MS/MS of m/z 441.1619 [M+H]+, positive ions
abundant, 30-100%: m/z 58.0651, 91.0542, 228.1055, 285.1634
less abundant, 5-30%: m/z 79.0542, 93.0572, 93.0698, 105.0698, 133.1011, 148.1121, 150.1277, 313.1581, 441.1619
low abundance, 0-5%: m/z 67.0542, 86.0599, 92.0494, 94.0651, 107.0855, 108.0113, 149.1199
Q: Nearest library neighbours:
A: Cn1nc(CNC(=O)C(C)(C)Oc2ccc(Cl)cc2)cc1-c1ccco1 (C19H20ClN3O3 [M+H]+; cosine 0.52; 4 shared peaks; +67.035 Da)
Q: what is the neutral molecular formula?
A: C21H29ClN2O4S
Q: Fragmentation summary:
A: 313.1581 C15H25N2O3S+, 285.1634 C14H25N2O2S+, 228.1055 C11H18NO2S+, 150.1277 C10H16N+, 148.1121 C10H14N+, 133.1011 C10H13+, 105.0698 C8H9+, 58.0651 C3H8N+
Q: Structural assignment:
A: CC(C)(Oc1ccc(Cl)cc1)C(=O)NC1C2CC3CC1CC(NS(C)(=O)=O)(C3)C2
Q: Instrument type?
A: Orbitrap ID-X, MSn scans merged into one pseudo-MS2
Q: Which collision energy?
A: NCE 20/30/40/60 merged
